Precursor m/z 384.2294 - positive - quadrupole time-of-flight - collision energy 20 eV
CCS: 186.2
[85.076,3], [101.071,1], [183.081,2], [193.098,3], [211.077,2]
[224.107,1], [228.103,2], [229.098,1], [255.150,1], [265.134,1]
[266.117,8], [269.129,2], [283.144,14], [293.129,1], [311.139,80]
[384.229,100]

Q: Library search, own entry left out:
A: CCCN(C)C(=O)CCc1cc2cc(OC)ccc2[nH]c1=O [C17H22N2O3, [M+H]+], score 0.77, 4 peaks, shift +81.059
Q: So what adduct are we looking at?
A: [M+H]+
Q: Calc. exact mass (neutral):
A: 383.2209
Q: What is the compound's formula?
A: C22H29N3O3
Q: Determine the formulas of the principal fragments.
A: 311.139 C18H19N2O3+; 283.144 C17H19N2O2+; 266.117 C17H16NO2+
Q: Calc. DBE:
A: 10
Q: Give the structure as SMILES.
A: CCN(CC)Cc1ccc(C(=O)N2CCCNC(=O)C2Cc2ccccc2)o1
